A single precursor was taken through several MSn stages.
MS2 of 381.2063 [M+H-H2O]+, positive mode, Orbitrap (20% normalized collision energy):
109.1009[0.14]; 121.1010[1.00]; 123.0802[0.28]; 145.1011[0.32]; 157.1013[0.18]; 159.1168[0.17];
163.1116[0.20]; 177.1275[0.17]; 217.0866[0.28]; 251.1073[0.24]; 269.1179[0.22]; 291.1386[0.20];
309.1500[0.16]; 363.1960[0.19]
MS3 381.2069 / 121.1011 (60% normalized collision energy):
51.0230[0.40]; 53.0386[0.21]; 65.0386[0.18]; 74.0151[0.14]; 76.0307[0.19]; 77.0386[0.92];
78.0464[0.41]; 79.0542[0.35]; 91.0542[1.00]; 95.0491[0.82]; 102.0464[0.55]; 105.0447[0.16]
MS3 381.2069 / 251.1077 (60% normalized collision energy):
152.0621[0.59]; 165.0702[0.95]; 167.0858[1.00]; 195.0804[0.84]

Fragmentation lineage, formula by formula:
C24H29O4+, minus C15H16O4 gives C9H13+
C24H29O4+, minus C7H14O2 gives C17H15O2+
1. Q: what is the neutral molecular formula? C24H30O5
2. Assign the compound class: Fatty Acyls / Fatty alcohols
3. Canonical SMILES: CC#CCC(C)C(O)C=CC1C(O)CC2Oc3c(CCCC(=O)O)cccc3C21
4. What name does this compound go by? beraprost
